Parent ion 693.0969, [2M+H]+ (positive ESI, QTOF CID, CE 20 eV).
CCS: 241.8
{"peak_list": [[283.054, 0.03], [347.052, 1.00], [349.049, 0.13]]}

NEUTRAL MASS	346.0446
FORMULA	C16H14N2O3S2
